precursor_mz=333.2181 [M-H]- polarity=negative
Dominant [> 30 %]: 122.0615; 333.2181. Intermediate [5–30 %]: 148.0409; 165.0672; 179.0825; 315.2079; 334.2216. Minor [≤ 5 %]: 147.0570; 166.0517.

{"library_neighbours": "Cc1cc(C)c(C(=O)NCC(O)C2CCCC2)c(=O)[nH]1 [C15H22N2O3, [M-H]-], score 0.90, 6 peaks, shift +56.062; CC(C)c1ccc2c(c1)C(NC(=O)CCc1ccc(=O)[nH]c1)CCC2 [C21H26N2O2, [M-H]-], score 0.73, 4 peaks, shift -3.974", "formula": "C19H30N2O3", "fragments": "315.2079 C19H27N2O2-; 179.0825 C9H11N2O2-; 122.0615 C7H8NO-", "neutral_losses": "H2O (water) to 315.2079", "smiles": "Cc1cc(C)c(C(=O)NCC2(O)CCC(C(C)(C)C)CC2)c(=O)[nH]1", "name": "N-[(4-tert-butyl-1-hydroxycyclohexyl)methyl]-4,6-dimethyl-2-oxo-1,2-dihydropyridine-3-carboxamide", "instrument": "Bruker timsTOF Pro 2", "collision_energy": "40 eV", "ccs": "191.6"}
